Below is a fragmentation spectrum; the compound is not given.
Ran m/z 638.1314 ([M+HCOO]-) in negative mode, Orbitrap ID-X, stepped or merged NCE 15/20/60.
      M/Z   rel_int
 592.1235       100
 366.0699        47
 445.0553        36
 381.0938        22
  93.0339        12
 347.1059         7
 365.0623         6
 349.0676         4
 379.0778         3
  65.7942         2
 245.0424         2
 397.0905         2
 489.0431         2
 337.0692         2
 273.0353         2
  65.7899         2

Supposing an [M+HCOO]- ion, M works out to 638.1314 - 44.9982 = 593.1332 Da.
401 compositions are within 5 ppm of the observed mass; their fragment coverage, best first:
C34H27NO5S2 +0.2 ppm, 98%
C23H23F3N9O3PS -0.4 ppm, 97%
C19H28F4N5O8PS -0.1 ppm, 96%
C26H29ClFN5O4S2 -0.3 ppm, 96%
C30H24FNO11 -0.2 ppm, 95%
Result: C34H27NO5S2 (+0.2 ppm, RDBE 22). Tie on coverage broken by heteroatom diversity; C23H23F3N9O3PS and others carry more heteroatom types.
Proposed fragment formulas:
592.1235 C34H26NO5S2-, loss of formic acid from the adduct (CH2O2)
93.0339 C6H5O-, loss of C29H23NO6S2
Bond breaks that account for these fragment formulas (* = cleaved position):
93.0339 *Oc1ccc(*)cc1
Note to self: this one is COc1ccc(C(=O)c2ccccc2-c2ccc3c(c2)S(=O)(=O)Cc2cc(C(=O)NCc4ccc(C)cc4)sc2-3)cc1, C34H27NO5S2.
